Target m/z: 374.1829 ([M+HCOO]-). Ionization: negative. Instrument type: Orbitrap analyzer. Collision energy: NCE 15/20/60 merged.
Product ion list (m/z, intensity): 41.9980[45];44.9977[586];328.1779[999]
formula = C17H23N5O2
fragments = 328.1779 C17H22N5O2-; 41.9980 CNO-
neutral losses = CH2O2 (formic acid from the adduct) to 328.1779
smiles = Cc1c(C2OCCC2NC(=O)c2ccnc(N(C)C)c2)cnn1C
